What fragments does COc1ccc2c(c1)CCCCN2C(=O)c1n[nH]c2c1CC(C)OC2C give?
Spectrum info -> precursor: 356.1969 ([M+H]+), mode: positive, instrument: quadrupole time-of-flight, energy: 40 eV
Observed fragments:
179.0824:100[C9H11N2O2+] 178.1233:19[C11H16NO+] 177.1152:4[C11H15NO+] 136.0762:4[C8H10NO+] 135.0559:45[C7H7N2O+]
Collision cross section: 180.5
